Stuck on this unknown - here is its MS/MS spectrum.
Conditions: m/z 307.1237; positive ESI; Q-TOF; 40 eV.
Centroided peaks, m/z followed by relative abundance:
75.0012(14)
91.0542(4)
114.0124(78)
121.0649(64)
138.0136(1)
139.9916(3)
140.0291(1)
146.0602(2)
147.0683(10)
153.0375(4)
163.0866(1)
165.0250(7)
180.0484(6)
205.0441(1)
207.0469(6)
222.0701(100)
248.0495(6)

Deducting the [M+H]+ adduct from the precursor gives 307.1237 - 1.0073 = 306.1164 Da.
Filtering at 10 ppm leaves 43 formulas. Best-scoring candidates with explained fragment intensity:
C12H23N2O3PS -0.9 ppm, 97%
C13H23ClN2O2S -1.5 ppm, 95%
C14H18N4O2S +4.5 ppm, 100%
C9H19ClN8S +7.3 ppm, 100%
Fragment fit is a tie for C14H18N4O2S and C9H19ClN8S. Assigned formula C14H18N4O2S (+4.5 ppm, RDBE 8).
Annotated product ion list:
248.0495 C11H10N3O2S+, loss of C3H9N
222.0701 C10H12N3OS+, loss of C4H7NO
121.0649 C8H9O+, loss of C6H10N4OS
114.0124 C3H4N3S+, loss of C11H15NO2
91.0542 C7H7+, loss of C7H12N4O2S; benzyl/tropylium
Name: 1-{5-[(3-methoxyphenyl)methyl]-1,3,4-thiadiazol-2-yl}-3-(propan-2-yl)urea; Formula: C14H18N4O2S; SMILES: COc1cccc(Cc2nnc(NC(=O)NC(C)C)s2)c1
